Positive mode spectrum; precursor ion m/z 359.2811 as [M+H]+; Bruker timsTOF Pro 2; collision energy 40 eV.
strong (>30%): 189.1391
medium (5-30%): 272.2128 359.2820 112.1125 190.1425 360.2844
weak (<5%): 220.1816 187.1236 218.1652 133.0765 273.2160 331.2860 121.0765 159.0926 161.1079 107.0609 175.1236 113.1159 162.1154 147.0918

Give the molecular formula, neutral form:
C21H34N4O
Elucidated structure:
CC(C)N1CCCC(N(C)CCC2CCN(c3ccncc3)CC2)C1=O
